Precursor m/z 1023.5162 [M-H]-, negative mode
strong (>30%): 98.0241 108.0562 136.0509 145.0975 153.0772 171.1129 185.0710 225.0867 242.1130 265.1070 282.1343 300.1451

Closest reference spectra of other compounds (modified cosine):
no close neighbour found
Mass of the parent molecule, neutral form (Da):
1024.5243
Give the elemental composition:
C50H68N14O10
Double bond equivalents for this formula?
24
Name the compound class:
Carboxylic acids and derivatives / Amino acids, peptides, and analogues
Molecule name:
Bremelanotide
SMILES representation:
CCCCC(NC(C)=O)C(=O)NC1CC(=O)NCCCCC(C(=O)O)NC(=O)C(Cc2c[nH]c3ccccc23)NC(=O)C(CCCN=C(N)N)NC(=O)C(Cc2ccccc2)NC(=O)C(Cc2cnc[nH]2)NC1=O
Which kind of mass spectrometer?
Orbitrap ID-X
CE:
merged NCE 20/45/60
